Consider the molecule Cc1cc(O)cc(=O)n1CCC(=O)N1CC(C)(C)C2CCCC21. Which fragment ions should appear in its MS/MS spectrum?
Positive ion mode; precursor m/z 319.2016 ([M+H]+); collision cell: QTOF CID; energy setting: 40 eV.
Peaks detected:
* 81.0709;2 = C6H9+
* 84.0453;7 = C4H6NO+
* 123.1175;3 = C9H15+
* 126.0557;32 = C6H8NO2+
* 138.1285;9 = C9H16N+
* 140.1440;4 = C9H18N+
* 180.0665;7 = C9H10NO3+
* 194.1546;100 = C12H20NO+
